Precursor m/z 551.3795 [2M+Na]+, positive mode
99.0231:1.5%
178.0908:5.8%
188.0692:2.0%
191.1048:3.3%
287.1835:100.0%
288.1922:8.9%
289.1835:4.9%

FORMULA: C14H24N4O
RDBE: 5
SMILES: C1(C)(C)CCN(C(=O)NCCCn2cc(C)cn2)C1
INSTRUMENT: Bruker timsTOF Pro 2
COLLISION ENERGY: 20/40/60 eV combined
CCS: 242.3
